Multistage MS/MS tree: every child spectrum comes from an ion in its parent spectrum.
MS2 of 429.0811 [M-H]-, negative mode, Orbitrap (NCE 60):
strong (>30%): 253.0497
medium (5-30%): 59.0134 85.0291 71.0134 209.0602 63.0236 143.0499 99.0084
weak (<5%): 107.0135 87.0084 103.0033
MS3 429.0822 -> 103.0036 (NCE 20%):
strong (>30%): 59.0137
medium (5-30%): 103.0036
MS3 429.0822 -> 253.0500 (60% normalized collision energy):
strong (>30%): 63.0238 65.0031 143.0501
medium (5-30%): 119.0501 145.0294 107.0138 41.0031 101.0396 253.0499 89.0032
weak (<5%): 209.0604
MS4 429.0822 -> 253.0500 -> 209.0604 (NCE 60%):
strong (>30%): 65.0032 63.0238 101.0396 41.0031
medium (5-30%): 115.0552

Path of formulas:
C21H17O10- -(C18H14O6)-> C3H3O4-
C21H17O10- -(C6H8O6)-> C15H9O4- -(CO2)-> C14H9O2-
Formula: C21H18O10
Class: Flavonoids / Flavonoid glycosides
Smiles: O=C(O)C1OC(Oc2cc(O)c3c(=O)cc(-c4ccccc4)oc3c2)C(O)C(O)C1O
Name: Chrysin 7-glucuronide
